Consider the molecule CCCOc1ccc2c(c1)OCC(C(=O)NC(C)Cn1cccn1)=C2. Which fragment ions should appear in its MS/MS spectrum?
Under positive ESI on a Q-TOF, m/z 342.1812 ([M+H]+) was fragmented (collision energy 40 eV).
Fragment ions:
- tall: 175.0399 [C10H7O3+]
- medium: 217.0869 [C13H13O3+], 147.0448 [C9H7O2+], 131.0497 [C9H7O+]
- short: 232.0971 [C13H14NO3+], 174.0561 [C10H8NO2+]
Ion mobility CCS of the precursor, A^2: 192.7
